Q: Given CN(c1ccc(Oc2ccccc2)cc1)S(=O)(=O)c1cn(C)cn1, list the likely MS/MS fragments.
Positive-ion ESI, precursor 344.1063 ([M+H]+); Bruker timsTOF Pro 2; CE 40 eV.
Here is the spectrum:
{"moz": [122.0604, 184.0758, 198.0925, 199.0999],
 "h": [0.27, 0.02, 0.07, 1.00],
 "assignment": ["C7H8NO+", "C12H10NO+", "C13H12NO+", "C13H13NO+"]}
CCS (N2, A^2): 185.5
